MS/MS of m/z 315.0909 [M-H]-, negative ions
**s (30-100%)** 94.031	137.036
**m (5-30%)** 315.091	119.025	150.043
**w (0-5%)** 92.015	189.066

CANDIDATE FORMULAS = C17H17ClN2O2 (+1.0 ppm), C14H18ClFN2O3 (-2.6 ppm), C9H15F3N4O5 (-4.0 ppm), C10H14ClFN8O (+5.9 ppm), C23H12N2 (-5.9 ppm); 60 CHNOPSFCl formulas within 10 ppm
FORMULA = C17H17ClN2O2
FRAGMENTS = 150.043 C7H6N2O2-, 137.036 C6H5N2O2-, 119.025 C6H3N2O-, 94.031 C5H4NO-, 92.015 C5H2NO-
SMILES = O=C(c1cccnc1O)N1CCCC1Cc1ccccc1Cl
INSTRUMENT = Bruker timsTOF Pro 2
COLLISION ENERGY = 40 eV
CCS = 171.6
